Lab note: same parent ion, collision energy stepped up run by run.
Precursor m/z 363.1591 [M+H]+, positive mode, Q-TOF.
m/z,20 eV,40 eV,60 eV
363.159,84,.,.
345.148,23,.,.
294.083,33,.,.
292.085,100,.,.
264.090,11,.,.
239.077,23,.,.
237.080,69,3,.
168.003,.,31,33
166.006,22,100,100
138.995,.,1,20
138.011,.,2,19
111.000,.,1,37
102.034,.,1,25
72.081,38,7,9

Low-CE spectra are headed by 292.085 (C14H15ClN3O2+); high-CE spectra are headed by 166.006 (C8H5ClNO+).
Q: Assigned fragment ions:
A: 345.148 C18H22ClN4O+, 292.085 C14H15ClN3O2+, 264.090 C13H15ClN3O+, 237.080 C12H14ClN2O+, 166.006 C8H5ClNO+, 138.995 C7H4ClO+, 138.011 C7H5ClN+, 111.000 C6H4Cl+
Q: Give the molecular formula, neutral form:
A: C18H23ClN4O2
Q: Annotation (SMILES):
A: CC(C)Cc1noc(CNc2cc(Cl)ccc2C(=O)N2CCCC2)n1
